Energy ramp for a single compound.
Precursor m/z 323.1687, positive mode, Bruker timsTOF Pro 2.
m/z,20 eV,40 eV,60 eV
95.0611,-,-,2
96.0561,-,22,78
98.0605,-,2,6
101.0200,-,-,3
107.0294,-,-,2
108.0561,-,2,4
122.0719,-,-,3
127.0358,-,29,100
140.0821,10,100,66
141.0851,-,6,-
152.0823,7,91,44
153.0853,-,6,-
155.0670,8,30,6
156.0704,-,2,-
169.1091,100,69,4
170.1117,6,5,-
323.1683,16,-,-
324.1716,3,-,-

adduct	[M+H]+
formula	C16H20F2N4O
smiles	n12c(nnc1CNC(C)(C)c1ccc(F)c(F)c1)CCOCC2
